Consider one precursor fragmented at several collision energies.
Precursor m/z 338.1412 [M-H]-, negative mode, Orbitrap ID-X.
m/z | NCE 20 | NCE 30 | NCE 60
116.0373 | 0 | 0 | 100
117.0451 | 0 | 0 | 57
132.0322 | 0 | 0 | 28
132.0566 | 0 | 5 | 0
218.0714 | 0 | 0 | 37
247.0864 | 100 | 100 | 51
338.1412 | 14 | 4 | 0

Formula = C21H17N5
Smiles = c1ccc(Cn2c3ccccc3n3c(Nc4ccccc4)nnc23)cc1
